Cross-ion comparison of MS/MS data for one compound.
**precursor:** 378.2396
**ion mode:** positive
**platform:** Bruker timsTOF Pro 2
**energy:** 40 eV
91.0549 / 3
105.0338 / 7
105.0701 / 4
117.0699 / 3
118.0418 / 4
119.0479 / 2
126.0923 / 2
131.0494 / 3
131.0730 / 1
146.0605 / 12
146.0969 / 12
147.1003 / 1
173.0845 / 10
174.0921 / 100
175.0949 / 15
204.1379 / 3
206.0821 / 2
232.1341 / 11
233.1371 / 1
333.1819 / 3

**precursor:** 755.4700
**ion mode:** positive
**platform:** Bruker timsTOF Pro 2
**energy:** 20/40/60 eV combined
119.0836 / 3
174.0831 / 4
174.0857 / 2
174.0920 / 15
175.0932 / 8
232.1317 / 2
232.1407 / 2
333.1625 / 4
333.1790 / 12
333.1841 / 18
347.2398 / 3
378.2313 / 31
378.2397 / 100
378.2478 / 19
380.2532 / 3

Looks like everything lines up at 377.2323 from 378.2396 as [M+H]+; 377.2314 from 755.4700 as [2M+H]+ neutral.
- Write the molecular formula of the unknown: C20H31N3O4
- Which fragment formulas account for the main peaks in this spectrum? from the [2M+H]+ precursor, 378.2397 C20H32N3O4+, 333.1790 C18H25N2O4+, 174.0920 C11H12NO+
- Structure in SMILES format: CC1CN(Cc2ccc(C(=O)N(CCN(C)C)CC(=O)O)cc2)CC(C)O1
- What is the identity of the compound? 2-{N-[2-(dimethylamino)ethyl]-1-{4-[(2,6-dimethylmorpholin-4-yl)methyl]phenyl}formamido}acetic acid
